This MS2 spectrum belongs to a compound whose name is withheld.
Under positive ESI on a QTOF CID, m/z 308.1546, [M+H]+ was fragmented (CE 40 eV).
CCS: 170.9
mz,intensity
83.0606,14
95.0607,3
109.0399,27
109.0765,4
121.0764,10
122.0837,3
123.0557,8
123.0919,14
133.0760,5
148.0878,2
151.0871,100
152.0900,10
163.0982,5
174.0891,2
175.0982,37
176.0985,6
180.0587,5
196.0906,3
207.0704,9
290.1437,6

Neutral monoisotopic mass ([M+H]+): 308.1546 - 1.0073 = 307.1473 Da
Mass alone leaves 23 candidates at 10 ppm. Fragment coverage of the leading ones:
C14H21N5OS +2.1 ppm, 96%
C16H22ClN3O +7.1 ppm, 87%
C15H22N3O2P +7.7 ppm, 86%
C14H18FN5O2 +9.3 ppm, 92%
Looks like C14H21N5OS is the answer: fragments fit, +2.1 ppm, RDBE 7.
Assigned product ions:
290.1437 C14H20N5S+, loss of water (H2O)
151.0871 C8H11N2O+, loss of C6H11N3S
123.0919 C7H11N2+, loss of C7H11N3OS
123.0557 C6H7N2O+, loss of C8H15N3S
121.0764 C7H9N2+, loss of C7H13N3OS
109.0399 C5H5N2O+, loss of C9H17N3S
83.0606 C4H7N2+, loss of C10H15N3OS
Substructures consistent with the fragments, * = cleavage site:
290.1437 *CCC(Nc1nc(C(C)(C)C)ns1)C(*)c1nccn1C
151.0871 *C1CCOC1c1nccn1C
123.0557 *COC(*)c1nccn1C
109.0399 *OC(*)c1nccn1C
These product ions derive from Cn1ccnc1C1OCCC1Nc1nc(C(C)(C)C)ns1, molecular formula C14H21N5OS.
